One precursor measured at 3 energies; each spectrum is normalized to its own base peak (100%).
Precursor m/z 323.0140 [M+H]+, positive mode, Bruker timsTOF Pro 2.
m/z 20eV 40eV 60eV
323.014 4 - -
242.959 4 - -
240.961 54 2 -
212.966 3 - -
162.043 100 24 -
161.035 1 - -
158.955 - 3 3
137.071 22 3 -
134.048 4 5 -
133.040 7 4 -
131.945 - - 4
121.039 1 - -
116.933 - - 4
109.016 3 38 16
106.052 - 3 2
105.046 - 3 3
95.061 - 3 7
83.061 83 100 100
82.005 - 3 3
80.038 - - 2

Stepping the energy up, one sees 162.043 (C8H6N2O2+) lose its lead to 83.061 (C4H7N2+).
What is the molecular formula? C12H11BrN4O2
Inferred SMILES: Cc1cnn(CCc2nc(-c3ccc(Br)o3)no2)c1
Best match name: 3-(5-bromofuran-2-yl)-5-[2-(4-methyl-1H-pyrazol-1-yl)ethyl]-1,2,4-oxadiazole
